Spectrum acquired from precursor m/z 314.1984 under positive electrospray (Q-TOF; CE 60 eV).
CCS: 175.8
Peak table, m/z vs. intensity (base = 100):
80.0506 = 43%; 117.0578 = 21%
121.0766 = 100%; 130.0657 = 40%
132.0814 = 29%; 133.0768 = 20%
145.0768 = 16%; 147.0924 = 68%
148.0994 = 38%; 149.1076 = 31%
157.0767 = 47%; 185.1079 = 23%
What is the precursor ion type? [M+H]+. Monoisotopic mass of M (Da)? 313.1903. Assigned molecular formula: C17H23N5O. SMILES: CC(=O)Nc1cccc2c1CCCN2Cc1cn(C(C)C)nn1.
